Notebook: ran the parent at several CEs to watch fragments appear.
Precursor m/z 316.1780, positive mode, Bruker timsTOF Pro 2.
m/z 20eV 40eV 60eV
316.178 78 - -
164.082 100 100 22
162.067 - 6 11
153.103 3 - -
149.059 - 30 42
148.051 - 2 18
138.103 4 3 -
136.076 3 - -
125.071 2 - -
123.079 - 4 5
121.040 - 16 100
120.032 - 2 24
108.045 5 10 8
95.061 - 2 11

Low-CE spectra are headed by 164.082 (C8H10N3O+); high-CE spectra are headed by 121.040 (C6H5N2O+).
{"adduct": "[M+H]+", "fragments": "164.082 C8H10N3O+; 162.067 C8H8N3O+; 148.051 C7H6N3O+; 121.040 C6H5N2O+; 108.045 C6H6NO+; 95.061 C5H7N2+", "formula": "C16H21N5O2", "smiles": "CCOc1ncccc1CNC(=O)Nc1ccc(N(C)C)nc1", "name": "1-[6-(dimethylamino)pyridin-3-yl]-3-[(2-ethoxypyridin-3-yl)methyl]urea"}
